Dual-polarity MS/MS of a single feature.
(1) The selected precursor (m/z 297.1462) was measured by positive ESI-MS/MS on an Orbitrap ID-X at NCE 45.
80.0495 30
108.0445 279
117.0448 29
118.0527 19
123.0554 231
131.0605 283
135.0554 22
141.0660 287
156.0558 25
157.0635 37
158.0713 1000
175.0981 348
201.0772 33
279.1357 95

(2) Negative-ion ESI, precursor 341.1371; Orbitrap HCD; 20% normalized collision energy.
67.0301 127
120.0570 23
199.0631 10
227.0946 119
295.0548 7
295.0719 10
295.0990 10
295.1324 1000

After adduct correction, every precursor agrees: 296.1389 from 297.1462 as [M+H]+, 296.1389 from 341.1371 as [M+HCOO]-.
- Deduce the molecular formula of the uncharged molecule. C15H16N6O
- Fragmentation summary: from the [M+H]+ precursor, 279.1357 C15H15N6+; 175.0981 C9H11N4+; 158.0713 C9H8N3+; 123.0554 C6H7N2O+; 108.0445 C6H6NO+
- What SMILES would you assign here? CCc1cc(C(=O)NCc2cccnc2-n2ccnc2)n[nH]1
